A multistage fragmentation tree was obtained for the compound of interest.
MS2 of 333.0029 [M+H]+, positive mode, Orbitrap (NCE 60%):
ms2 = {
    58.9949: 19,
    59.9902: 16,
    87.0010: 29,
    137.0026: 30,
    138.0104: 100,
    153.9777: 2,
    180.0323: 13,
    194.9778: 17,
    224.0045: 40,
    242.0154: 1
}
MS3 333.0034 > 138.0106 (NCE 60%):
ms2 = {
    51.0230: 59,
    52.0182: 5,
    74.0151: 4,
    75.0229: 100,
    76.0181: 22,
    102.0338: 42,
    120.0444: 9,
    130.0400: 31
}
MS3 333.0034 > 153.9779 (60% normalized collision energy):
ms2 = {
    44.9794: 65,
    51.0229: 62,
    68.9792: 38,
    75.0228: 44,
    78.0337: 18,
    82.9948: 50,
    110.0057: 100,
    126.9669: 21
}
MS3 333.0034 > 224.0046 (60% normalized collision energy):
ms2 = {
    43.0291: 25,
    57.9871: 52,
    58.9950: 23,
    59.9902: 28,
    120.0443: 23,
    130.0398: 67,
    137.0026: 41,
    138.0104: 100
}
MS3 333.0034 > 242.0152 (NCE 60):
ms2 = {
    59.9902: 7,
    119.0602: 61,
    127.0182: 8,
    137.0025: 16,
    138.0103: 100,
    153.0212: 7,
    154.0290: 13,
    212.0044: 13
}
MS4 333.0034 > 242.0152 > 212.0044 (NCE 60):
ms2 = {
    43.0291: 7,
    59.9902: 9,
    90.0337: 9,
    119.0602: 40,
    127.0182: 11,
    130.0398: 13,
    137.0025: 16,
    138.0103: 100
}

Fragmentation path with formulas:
C14H10ClN4S2+ -(C8H6ClN3)-> C6H4NS2+
C14H10ClN4S2+ -(C5H3NS)-> C9H7ClN3S+
formula	C14H9ClN4S2
smiles	Clc1ccccc1-c1nnc2n1N=C(c1cccs1)CS2
